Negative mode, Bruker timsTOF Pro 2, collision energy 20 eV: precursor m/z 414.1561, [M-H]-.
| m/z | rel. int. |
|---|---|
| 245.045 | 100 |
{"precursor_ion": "C20H26F2NO4S-", "formula": "C20H27F2NO4S", "groups": "amide, sulfone, benzene ring, aryl fluoride", "smiles": "c1(F)c(S(=O)(=O)C2CCCC2)ccc(F)c1C(=O)NC1CC(C)(C)OC1(C)C", "name": "3-(cyclopentanesulfonyl)-2,6-difluoro-N-(2,2,5,5-tetramethyloxolan-3-yl)benzamide"}
